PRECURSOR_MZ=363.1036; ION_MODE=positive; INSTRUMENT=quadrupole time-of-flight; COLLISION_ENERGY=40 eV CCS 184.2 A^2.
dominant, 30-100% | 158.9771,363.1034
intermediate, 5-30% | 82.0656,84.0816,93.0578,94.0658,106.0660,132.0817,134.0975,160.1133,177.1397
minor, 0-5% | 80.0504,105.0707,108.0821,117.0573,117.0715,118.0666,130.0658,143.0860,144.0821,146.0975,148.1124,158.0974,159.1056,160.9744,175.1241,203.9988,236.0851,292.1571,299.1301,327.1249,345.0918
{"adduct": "[M+H]+", "formula": "C19H20Cl2N2O", "fragments": "177.1397 C11H17N2+; 160.1133 C11H14N+; 158.9771 C7H5Cl2+; 134.0975 C9H12N+; 132.0817 C9H10N+; 106.0660 C7H8N+; 84.0816 C5H10N+; 82.0656 C5H8N+", "smiles": "O=C(Cc1c(Cl)cccc1Cl)N1CCC(Cc2ccncc2)CC1"}
